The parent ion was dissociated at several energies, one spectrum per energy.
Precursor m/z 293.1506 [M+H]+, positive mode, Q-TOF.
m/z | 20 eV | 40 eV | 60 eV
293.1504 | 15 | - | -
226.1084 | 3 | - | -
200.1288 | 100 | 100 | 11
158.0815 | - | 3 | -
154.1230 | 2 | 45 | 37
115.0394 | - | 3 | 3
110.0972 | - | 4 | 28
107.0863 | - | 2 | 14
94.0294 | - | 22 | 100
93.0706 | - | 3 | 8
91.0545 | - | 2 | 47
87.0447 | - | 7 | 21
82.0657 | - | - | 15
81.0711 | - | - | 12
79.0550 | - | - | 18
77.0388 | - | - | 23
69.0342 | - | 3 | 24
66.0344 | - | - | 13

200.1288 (C10H18NO3+) dominates at low energy and 94.0294 (C5H4NO+) at high energy.
1. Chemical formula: C15H20N2O4
2. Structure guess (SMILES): O=C(O)C1CCC(C2CCN(C(=O)c3ccc[nH]3)CC2)O1
3. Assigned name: (2R,5S)-5-[1-(1H-pyrrole-2-carbonyl)piperidin-4-yl]oxolane-2-carboxylic acid
